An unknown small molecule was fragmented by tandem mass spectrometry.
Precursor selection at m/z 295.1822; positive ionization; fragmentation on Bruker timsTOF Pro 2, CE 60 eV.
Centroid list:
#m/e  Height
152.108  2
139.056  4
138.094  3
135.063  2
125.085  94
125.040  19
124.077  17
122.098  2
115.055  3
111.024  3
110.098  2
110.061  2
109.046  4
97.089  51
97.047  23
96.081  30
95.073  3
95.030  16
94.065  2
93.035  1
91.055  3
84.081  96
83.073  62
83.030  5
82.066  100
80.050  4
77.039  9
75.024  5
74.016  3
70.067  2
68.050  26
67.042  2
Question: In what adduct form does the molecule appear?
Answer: [M+H]+
Question: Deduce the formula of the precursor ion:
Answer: C16H24FN2O2+
Question: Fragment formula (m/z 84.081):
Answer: C5H10N+
Question: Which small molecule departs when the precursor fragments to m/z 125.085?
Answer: C9H13FNO
Question: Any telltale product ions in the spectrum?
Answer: 109.046 = fluorobenzyl
Question: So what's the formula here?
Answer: C16H23FN2O2
Question: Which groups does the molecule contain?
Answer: amide, secondary amine, benzene ring, pyrrolidine, aryl fluoride
Question: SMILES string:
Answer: CNCC1CCCN1C(=O)CCCOc1ccccc1F
